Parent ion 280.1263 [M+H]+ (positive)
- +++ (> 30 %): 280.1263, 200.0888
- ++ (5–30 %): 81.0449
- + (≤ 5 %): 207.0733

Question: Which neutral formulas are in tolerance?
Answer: C16H19ClFN (+0.1 ppm), C14H15F2N3O (+2.5 ppm), C8H17F4N3O3 (-5.7 ppm), C11H22ClN3OS (+6.5 ppm); 19 CHNOPSFCl formulas within 10 ppm
Question: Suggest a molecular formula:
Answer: C14H15F2N3O
Question: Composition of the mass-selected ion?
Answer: C14H16F2N3O+
Question: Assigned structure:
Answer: Fc1ccc(C2CN(Cc3c[nH]cn3)CCO2)c(F)c1
Question: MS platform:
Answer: Bruker timsTOF Pro 2
Question: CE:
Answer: 20 eV
Question: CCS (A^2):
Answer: 161.1
